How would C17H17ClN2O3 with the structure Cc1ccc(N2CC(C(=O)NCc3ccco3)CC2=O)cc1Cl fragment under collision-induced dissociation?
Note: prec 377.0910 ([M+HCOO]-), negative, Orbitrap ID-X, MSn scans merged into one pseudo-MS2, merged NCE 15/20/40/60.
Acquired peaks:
178.0498; 100 | 41.9982; 34 "CNO-" | 44.9976; 26 | 98.0243; 23 "C4H4NO2-" | 70.0295; 22 "C3H4NO-" | 150.0554; 22 "C8H8NO2-" | 97.0165; 12 | 95.0134; 11 "C5H3O2-" | 67.0186; 7 "C4H3O-" | 96.0451; 6 "C5H6NO-" |
55.0186; 5 "C3H3O-" | 331.0834; 5 | 94.0295; 5 "C5H4NO-" | 82.0294; 5 "C4H4NO-" | 79.0185; 4 "C5H3O-" | 107.0498; 3 | 41.0030; 3 "C2HO-" | 135.0446; 2 "C8H7O2-" | 66.0346; 2 "C4H4N-"
